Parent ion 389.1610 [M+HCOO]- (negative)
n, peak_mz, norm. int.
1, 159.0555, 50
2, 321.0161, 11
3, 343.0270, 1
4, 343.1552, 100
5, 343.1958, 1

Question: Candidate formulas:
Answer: C12H26ClFN4O4 (+0.4 ppm), C13H30ClN2O4P (-1.1 ppm), C21H28S2 (-1.3 ppm), C21H20N4O (-2.7 ppm); 25 CHNOPSFCl formulas within 5 ppm
Question: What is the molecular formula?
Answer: C21H20N4O
Question: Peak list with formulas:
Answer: 343.1552 C21H19N4O-, 159.0555 C9H7N2O-
Question: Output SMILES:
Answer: Cn1nccc1-c1ccc(CCNC(=O)c2cc3ccccc3[nH]2)cc1
Question: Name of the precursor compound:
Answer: N-{2-[4-(1-methyl-1H-pyrazol-5-yl)phenyl]ethyl}-1H-indole-2-carboxamide
Question: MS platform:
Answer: Orbitrap ID-X
Question: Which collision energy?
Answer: 20% (normalized)
